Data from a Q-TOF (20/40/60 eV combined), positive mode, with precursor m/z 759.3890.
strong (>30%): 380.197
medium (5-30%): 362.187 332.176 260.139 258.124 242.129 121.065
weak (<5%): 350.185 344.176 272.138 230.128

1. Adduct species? [2M+H]+
2. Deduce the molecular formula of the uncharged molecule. C22H25N3O3
3. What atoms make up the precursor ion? C44H51N6O6+
4. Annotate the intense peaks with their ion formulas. 380.197 C22H26N3O3+; 362.187 C22H24N3O2+; 350.185 C21H24N3O2+; 332.176 C21H22N3O+; 260.139 C14H18N3O2+; 258.124 C14H16N3O2+; 242.129 C14H16N3O+; 121.065 C8H9O+
5. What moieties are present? alcohol; benzene ring
6. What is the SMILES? CCn1c(C2OCCC2c2ccccc2)nn(Cc2ccc(CO)cc2)c1=O
